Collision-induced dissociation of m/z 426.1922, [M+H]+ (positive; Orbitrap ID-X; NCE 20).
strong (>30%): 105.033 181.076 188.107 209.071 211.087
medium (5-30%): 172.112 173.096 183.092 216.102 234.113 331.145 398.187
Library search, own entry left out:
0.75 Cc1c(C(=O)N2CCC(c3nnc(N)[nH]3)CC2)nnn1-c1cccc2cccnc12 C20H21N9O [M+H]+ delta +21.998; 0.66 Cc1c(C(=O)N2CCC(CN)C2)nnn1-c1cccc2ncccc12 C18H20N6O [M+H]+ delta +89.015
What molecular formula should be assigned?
C25H23N5O2
Which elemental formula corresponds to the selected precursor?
C25H24N5O2+
Signature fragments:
105.033 = benzoyl
Connectivity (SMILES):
O=C(c1ccccc1)C1CCN(C(=O)c2nnn(-c3ccccc3)c2-n2cccc2)CC1
